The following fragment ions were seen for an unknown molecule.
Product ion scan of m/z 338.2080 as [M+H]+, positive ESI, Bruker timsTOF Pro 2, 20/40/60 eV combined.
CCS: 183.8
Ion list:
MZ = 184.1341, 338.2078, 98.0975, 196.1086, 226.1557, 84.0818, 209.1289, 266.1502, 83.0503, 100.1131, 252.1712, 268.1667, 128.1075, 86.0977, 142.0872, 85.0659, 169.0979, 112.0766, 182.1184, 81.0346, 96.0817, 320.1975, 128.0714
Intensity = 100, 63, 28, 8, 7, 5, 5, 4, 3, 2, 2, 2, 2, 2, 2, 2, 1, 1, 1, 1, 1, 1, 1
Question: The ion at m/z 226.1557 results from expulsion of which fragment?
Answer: C6H8O2
Question: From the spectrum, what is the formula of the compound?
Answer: C17H27N3O4
Question: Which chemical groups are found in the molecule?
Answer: tertiary amine; morpholine
Question: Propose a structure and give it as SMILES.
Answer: CC1(C)CN(Cc2noc(C3CCOCC3)n2)CC2(CCOC2)O1
